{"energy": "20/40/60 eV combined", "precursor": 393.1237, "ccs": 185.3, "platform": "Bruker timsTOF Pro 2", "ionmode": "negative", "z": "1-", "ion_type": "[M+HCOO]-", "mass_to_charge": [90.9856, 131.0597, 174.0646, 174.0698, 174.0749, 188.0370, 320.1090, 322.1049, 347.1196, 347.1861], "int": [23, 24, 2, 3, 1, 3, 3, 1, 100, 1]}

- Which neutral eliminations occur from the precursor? CH2O2 (formic acid from the adduct) to 347.1196
- MolecularFormula: C16H20N4O3S
- What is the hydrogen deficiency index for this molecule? 9
- Proposed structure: Cc1ccc(-n2cnnc2)c(C(=O)N2CCC(C)S(=O)(=O)CC2)c1
- Exam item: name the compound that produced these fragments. 7-methyl-4-[5-methyl-2-(4H-1,2,4-triazol-4-yl)benzoyl]-1lambda6,4-thiazepane-1,1-dione
